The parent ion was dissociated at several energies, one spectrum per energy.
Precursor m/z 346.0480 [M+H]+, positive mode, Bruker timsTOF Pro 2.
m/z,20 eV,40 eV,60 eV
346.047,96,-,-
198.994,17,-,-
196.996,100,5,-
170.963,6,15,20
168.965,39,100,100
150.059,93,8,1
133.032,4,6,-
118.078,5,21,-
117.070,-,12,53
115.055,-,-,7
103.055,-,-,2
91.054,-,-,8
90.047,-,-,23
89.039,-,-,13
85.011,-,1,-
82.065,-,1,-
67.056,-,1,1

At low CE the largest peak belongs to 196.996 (C9H10Br+); by high CE, 168.965 (C7H6Br+) is largest.
- Annotated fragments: 196.996 C9H10Br+, 168.965 C7H6Br+, 150.059 C5H12NO2S+, 118.078 C9H10+, 117.070 C9H9+, 90.047 C7H6+, 89.039 C7H5+
- What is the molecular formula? C14H20BrNO2S
- Structure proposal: CC(Cc1ccc(Br)cc1)NCC1CCCS1(=O)=O
